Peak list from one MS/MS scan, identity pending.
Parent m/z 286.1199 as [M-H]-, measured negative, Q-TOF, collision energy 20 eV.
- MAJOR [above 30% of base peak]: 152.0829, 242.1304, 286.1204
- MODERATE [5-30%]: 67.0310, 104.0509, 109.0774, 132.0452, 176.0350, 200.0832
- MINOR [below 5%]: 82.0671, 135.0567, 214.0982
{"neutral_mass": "287.1270", "precursor_ion": "C15H16N3O3-", "fragments": "242.1304 C14H16N3O-; 200.0832 C11H10N3O-; 152.0829 C7H10N3O-", "neutral_losses": "CO2 (carbon dioxide) to 242.1304", "formula": "C15H17N3O3", "rdbe": "9", "groups": "carboxylic acid; amide; benzene ring; pyrazole", "smiles": "CCCn1nccc1C(=O)NCc1cccc(C(=O)O)c1", "name": "3-{[(1-propyl-1H-pyrazol-5-yl)formamido]methyl}benzoic acid"}
